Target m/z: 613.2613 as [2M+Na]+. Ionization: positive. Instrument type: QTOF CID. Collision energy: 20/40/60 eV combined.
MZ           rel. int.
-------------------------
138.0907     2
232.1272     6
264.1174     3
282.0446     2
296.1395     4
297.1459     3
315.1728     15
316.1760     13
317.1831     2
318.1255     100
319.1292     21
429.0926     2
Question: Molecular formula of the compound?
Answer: C14H21N3O2S
Question: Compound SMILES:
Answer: COC(C(=O)N1CCCN(c2nccs2)CC1)C1CC1
